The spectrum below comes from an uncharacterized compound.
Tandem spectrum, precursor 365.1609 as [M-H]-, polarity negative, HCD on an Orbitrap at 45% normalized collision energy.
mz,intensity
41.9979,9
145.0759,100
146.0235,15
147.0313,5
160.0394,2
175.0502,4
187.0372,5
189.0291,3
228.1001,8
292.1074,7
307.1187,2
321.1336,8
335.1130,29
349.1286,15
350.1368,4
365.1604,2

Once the [M-H]- adduct is accounted for, M = 365.1609 + 1.0073 = 366.1682 Da.
How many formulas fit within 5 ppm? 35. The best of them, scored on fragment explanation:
C14H23N8O2P 0.0 ppm, 100%
C15H23ClN8O -0.4 ppm, 100%
C20H22N4O3 -2.8 ppm, 100%
Equal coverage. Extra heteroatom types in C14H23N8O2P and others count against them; C20H22N4O3 stands (-2.8 ppm, RDBE 12).
Explaining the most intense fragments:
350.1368 C19H18N4O3-, loss of a methyl radical (CH3)
349.1286 C19H17N4O3-, loss of CH4
335.1130 C18H15N4O3-, loss of C2H6
321.1336 C18H17N4O2-, loss of C2H4O
228.1001 C12H12N4O-, loss of C8H9O2
41.9979 CNO-, loss of C19H21N3O2; cyanate
Portions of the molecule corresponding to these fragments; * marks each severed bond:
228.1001 *Cc1n[nH]c(Nc2cc(C)cc(C)c2)nc1=O
It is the C20H22N4O3 compound drawn as COc1ccc(Cc2n[nH]c(Nc3cc(C)cc(C)c3)nc2=O)cc1OC.
Heads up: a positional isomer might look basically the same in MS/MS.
